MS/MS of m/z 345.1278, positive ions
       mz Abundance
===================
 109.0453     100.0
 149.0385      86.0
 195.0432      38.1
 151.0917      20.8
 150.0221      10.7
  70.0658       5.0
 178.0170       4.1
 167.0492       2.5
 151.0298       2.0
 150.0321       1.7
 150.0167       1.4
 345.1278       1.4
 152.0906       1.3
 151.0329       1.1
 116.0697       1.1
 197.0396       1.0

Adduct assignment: [M+H]+. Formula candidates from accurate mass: C15H21FN2O4S (-0.2 ppm), C16H14F2N6O (+2.3 ppm), C13H18F2N6OS (-7.4 ppm); 79 CHNOPSFCl formulas within 10 ppm. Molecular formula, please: C15H21FN2O4S. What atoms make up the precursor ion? C15H22FN2O4S+. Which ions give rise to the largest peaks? 195.0432 C5H11N2O4S+; 151.0917 C10H12F+; 150.0221 C4H8NO3S+; 109.0453 C7H6F+; 70.0658 C4H8N+. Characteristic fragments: 109.0453 = fluorobenzyl; 70.0658 = pyrrolinium (proline/pyrrolidine immonium). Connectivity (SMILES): CCC(Cc1ccc(F)cc1)NS(=O)(=O)N1CCCC1C(=O)O. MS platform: Bruker timsTOF Pro 2. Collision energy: 20 eV. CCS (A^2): 170.5.
